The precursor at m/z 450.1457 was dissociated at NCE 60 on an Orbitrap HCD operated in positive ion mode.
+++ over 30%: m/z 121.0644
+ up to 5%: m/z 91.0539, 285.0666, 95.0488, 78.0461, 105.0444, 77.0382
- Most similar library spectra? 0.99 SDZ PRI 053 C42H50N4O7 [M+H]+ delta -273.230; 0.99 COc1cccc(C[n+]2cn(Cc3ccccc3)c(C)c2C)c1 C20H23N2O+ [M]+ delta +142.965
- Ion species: [M+H]+
- Formula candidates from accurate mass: C22H22F3N3O2S (-0.1 ppm), C21H20N7O3P (+4.2 ppm), C14H30Cl2FN7S2 (+4.2 ppm); 121 CHNOPSFCl formulas within 5 ppm
- Proposed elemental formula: C22H22F3N3O2S
- Any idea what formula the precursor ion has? C22H23F3N3O2S+
- Assign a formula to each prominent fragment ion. 121.0644 C8H9O+
- Do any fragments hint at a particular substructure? 121.0644 = methoxybenzyl; 91.0539 = benzyl/tropylium
- Tentative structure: C1CCCCc2nc(SCC(=O)NCc3ccc(OC)cc3)c(C#N)c(C(F)(F)F)c21
